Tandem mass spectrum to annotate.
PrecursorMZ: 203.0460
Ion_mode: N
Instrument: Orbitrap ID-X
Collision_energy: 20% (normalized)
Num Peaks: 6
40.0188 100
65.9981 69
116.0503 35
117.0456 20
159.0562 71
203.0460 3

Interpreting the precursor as [M-H]- gives M = 203.0460 + 1.0073, i.e. 204.0533 Da.
Only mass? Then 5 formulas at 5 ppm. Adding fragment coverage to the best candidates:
C8H10F2N2S 0.0 ppm, 53%
C10H8N2O3 -1.1 ppm, 100%
C7H12ClF3O +2.0 ppm, 0%
C6H12F3O2P +2.8 ppm, 0%
C5H9ClN6O +3.1 ppm, 57%
Flag: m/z 159.0562 has no C5H9ClN6O-derived formula; C10H8N2O3 gives C9H7N2O-.
The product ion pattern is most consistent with C10H8N2O3 (mass error -1.1 ppm, RDBE 8).
Observed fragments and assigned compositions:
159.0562 C9H7N2O-, loss of carbon dioxide (CO2)
65.9981 C3NO-, loss of C7H7NO2
Q: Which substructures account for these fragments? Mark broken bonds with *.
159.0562 *c1cc(=O)n(-c2ccccc2)[nH]1
Conclusion: 5-oxo-1-phenyl-2,5-dihydro-1H-pyrazole-3-carboxylic acid, C10H8N2O3, O=C(O)c1cc(=O)n(-c2ccccc2)[nH]1.
